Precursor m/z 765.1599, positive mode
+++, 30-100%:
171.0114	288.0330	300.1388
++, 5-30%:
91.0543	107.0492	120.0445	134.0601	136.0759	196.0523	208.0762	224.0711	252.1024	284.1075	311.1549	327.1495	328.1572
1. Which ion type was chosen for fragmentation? [M]+
2. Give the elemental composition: C37H37N2O10S3+
3. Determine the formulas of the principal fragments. 171.0114 C7H7O3S+; 91.0543 C7H7+
4. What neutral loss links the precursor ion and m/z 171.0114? C30H30N2O7S2
5. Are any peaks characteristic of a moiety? 91.0543 = benzyl/tropylium
6. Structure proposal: C1(=[N+](CC)Cc2cccc(S(=O)(=O)O)c2)C=CC(=C(c2ccc(N(CC)Cc3cccc(S(=O)(=O)O)c3)cc2)c2ccc(O)cc2S(=O)(=O)O)C=C1
7. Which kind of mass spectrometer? Orbitrap ID-X
8. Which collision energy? NCE 60
